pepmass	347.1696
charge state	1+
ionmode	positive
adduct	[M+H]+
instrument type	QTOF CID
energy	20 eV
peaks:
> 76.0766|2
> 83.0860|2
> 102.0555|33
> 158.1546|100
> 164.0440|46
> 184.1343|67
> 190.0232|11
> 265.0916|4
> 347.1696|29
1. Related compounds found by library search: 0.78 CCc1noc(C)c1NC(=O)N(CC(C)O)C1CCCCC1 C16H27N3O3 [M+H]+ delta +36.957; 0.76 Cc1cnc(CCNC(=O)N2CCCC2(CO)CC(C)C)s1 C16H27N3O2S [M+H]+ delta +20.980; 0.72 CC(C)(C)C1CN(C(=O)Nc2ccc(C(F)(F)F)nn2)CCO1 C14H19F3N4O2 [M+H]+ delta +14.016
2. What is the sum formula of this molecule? C15H21F3N4O2
3. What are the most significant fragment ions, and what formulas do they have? 184.1343 C10H18NO2+, 164.0440 C5H5F3N3+, 158.1546 C9H20NO+
4. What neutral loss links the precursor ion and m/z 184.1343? C5H4F3N3
5. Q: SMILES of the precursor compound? CC(O)CN(C(=O)Nc1ccc(C(F)(F)F)nn1)C1CCCCC1
